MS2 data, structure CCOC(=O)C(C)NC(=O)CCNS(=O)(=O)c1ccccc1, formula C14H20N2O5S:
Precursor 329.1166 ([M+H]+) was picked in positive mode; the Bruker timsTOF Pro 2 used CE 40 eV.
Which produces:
77.039	36	C6H5+
141.001	100	C6H5O2S+
170.028	57	C7H8NO2S+
228.059	3
CCS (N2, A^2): 173.2
